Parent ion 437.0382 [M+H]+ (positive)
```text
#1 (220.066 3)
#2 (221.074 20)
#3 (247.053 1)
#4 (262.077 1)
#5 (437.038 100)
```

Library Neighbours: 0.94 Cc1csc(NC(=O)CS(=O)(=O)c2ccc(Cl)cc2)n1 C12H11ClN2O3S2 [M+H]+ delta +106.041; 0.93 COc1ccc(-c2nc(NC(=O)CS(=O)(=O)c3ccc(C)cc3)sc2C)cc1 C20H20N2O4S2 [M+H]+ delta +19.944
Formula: C19H17ClN2O4S2
Fragments: 221.074 C11H13N2OS+, 220.066 C11H12N2OS+
Smiles: CCOc1ccc(-c2csc(NC(=O)CS(=O)(=O)c3ccc(Cl)cc3)n2)cc1
Instrument: Orbitrap ID-X
Collision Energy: NCE 20%
